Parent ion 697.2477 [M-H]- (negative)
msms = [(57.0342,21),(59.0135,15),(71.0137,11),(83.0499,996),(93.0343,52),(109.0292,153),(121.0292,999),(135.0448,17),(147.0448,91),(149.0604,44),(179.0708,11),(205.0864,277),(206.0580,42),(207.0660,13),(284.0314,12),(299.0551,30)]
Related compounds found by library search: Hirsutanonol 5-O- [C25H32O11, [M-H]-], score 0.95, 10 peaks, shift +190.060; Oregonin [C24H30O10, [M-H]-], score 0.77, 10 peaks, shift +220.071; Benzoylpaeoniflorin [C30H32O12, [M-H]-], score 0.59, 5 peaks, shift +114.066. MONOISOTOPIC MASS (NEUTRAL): 698.2575. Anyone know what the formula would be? C36H42O14. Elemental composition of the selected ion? C36H41O14-. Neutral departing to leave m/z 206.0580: C25H31O10. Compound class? Phenylpropanoids and polyketides > Diarylheptanoids > Linear diarylheptanoids. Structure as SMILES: COc1ccc(C=CC(=O)OCC2OC(OC(CCc3ccc(O)c(O)c3)CC(=O)CCc3ccc(O)c(O)c3)C(O)C(O)C2O)cc1OC. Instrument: Orbitrap ID-X. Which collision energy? 60% (normalized).
